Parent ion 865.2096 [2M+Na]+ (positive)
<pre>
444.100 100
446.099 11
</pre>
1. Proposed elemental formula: C22H19N3O4S
2. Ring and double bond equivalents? 15
3. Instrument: Bruker timsTOF Pro 2
4. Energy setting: 40 eV
5. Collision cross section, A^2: 281.7
